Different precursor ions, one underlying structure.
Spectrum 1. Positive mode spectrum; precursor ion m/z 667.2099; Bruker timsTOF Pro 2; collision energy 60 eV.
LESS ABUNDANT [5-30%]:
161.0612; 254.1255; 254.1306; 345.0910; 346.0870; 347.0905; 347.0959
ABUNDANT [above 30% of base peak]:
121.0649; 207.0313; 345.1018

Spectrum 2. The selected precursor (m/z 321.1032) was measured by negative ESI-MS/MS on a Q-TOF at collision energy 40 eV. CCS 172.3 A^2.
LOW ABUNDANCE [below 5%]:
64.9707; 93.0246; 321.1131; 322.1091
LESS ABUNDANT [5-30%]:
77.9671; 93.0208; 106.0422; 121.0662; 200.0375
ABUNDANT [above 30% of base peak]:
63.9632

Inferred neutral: 322.1103 from 667.2099 as [2M+Na]+, 322.1105 from 321.1032 as [M-H]-
formula	C14H18N4O3S
fragments	from the [M-H]- precursor, 200.0375 C8H10NO3S-, 121.0662 C8H9O-, 106.0422 C5H4N3-, 93.0208 C3HN4-, 63.9632 O2S-
smiles	C1CCC(NS(=O)(=O)Cc2cccc(OC)c2)c2ncnn21
